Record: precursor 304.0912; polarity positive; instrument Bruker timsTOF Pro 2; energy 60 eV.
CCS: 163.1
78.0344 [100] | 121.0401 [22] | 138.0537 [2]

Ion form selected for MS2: [M+H]+
Neutral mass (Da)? 303.0831
Formulas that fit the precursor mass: C9H14ClN7O3 (-2.4 ppm), C12H12F3N3O3 (+2.8 ppm), C17H18ClNS (-3.1 ppm), C10H14F5N3S (+3.5 ppm), C17H15ClFNO (+4.3 ppm); 47 CHNOPSFCl formulas within 10 ppm
What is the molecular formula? C12H12F3N3O3
Report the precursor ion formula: C12H13F3N3O3+
SMILES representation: Nc1ccncc1C(=O)N1CC(C(=O)O)C(C(F)(F)F)C1
Name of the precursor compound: (3S,4S)-1-(4-aminopyridine-3-carbonyl)-4-(trifluoromethyl)pyrrolidine-3-carboxylic acid
